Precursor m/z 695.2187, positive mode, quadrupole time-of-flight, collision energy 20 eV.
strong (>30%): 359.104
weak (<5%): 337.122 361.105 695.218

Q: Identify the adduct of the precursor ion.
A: [2M+Na]+
Q: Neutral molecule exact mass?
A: 336.1144
Q: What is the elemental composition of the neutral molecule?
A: C16H20N2O4S
Q: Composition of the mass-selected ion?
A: C32H40N4NaO8S2+
